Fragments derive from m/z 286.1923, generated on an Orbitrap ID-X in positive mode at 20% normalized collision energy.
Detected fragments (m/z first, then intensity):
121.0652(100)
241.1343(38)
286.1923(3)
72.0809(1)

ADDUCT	[M+H]+
FORMULA	C17H23N3O
PRECURSOR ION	C17H24N3O+
FRAGMENTS	241.1343 C15H17N2O+, 121.0652 C8H9O+
DIAGNOSTIC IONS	121.0652 = methoxybenzyl
CLASS	Benzene and substituted derivatives / Benzylamines
NAME	Mepyramine
SMILES	c1ccc(N(CCN(C)C)Cc2ccc(OC)cc2)nc1
